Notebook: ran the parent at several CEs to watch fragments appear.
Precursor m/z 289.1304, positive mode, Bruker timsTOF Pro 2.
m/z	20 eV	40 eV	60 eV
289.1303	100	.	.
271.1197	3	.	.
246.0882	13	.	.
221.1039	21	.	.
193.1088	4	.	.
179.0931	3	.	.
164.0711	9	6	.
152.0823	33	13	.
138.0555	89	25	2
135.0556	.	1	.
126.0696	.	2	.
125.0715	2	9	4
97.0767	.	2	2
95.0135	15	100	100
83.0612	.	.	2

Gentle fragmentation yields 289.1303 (C14H17N4O3+) as the main ion, while stronger fragmentation makes 95.0135 (C5H3O2+) the main ion.
Q: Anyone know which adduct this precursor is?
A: [M+H]+
Q: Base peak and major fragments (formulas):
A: 246.0882 C12H12N3O3+, 221.1039 C10H13N4O2+, 152.0823 C7H10N3O+, 138.0555 C7H8NO2+, 95.0135 C5H3O2+
Q: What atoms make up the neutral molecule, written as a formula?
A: C14H16N4O3
Q: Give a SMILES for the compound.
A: Cn1ccnc(N2CCN(C(=O)c3ccco3)CC2)c1=O
